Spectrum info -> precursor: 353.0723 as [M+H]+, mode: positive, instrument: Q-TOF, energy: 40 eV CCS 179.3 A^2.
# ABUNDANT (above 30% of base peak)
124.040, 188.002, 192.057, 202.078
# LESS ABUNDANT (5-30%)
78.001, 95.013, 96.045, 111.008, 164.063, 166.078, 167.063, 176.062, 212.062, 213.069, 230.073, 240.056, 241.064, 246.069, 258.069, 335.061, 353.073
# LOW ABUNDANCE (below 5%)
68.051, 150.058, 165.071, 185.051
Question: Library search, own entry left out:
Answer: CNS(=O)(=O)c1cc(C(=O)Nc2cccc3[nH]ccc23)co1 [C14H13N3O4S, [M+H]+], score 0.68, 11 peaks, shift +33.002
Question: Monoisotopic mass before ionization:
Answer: 352.0642
Question: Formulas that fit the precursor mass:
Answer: C14H13FN4O4S (+2.5 ppm), C19H10F2N2O3 (-2.6 ppm), C12H21N2O4PS2 (-8.6 ppm), C11H15Cl2FN6O2 (+9.3 ppm); 135 CHNOPSFCl formulas within 10 ppm
Question: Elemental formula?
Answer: C14H13FN4O4S
Question: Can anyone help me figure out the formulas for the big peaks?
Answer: 230.073 C12H9FN3O+, 202.078 C11H9FN3+, 192.057 C9H7FN3O+, 188.002 C6H6NO4S+, 166.078 C8H9FN3+
Question: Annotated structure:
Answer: CNS(=O)(=O)c1ccc(C(=O)Nc2nc3cc(F)ccc3n2C)o1
Question: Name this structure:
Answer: N-(5-fluoro-1-methyl-1H-1,3-benzodiazol-2-yl)-5-(methylsulfamoyl)furan-2-carboxamide
